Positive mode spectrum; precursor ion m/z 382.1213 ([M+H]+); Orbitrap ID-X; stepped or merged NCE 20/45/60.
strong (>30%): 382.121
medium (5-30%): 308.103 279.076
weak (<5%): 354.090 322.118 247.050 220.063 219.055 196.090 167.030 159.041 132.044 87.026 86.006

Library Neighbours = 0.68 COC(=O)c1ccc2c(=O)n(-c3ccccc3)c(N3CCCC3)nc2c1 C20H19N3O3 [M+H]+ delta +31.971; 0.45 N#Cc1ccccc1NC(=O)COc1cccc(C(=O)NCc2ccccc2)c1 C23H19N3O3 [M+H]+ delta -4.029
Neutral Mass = 381.1147
Candidate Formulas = C20H19N3O3S (-1.8 ppm), C11H21FN7O3PS (-2.1 ppm), C13H25ClN5O2PS (-3.9 ppm), C17H20FN3O4S (-4.8 ppm); 66 CHNOPSFCl formulas within 5 ppm
Formula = C20H19N3O3S
Fragments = 354.090 C18H16N3O3S+; 322.118 C18H16N3O3+; 308.103 C17H14N3O3+; 279.076 C16H11N2O3+
Groups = ester, methoxy, thioether, benzene ring, pyrimidine
Smiles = N1(c2nc3cc(C(=O)OC)ccc3c(=O)n2-c2ccccc2)CCSCC1
